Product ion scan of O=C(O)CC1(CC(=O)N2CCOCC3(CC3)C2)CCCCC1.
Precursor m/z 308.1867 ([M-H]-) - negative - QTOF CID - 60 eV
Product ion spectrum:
• 80.051|7
• 92.051|13
• 96.047|17
• 98.061|9
• 108.082|7
• 109.066|21
• 126.093|3
• 135.081|3
• 137.097|100
• 138.091|8
• 155.107|9
CCS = 176.7
